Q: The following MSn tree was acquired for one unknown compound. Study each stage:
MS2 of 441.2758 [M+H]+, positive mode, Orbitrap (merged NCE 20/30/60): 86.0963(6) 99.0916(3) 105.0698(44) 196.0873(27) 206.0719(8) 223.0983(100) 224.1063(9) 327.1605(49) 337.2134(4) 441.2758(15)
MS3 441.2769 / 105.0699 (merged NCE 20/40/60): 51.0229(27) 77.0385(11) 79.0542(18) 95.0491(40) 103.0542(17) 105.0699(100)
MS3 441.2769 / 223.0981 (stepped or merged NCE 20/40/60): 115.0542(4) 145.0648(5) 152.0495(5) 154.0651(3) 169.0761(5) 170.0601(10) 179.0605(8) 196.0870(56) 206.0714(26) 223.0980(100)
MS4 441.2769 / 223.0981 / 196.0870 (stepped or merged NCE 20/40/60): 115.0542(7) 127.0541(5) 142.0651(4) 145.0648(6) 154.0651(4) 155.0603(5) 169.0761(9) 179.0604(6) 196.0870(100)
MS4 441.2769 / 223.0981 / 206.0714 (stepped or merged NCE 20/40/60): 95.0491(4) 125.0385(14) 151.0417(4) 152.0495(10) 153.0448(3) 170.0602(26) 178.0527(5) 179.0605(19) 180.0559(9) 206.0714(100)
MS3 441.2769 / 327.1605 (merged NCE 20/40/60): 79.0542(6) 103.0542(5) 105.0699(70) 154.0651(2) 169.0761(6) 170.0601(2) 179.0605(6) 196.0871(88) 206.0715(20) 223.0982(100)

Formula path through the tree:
C27H33N6+, minus C19H24N6 gives C8H9+
C27H33N6+, minus C14H22N2 gives C13H11N4+, minus CHN gives C12H10N3+
C27H33N6+, minus C14H22N2 gives C13H11N4+, minus H3N gives C13H8N3+
C27H33N6+, minus C6H14N2 gives C21H19N4+
formula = C27H32N6
class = Substituted pyrroles
smiles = CCN1CCN(Cc2ccc(-c3cc4c(NC(C)c5ccccc5)ncnc4[nH]3)cc2)CC1
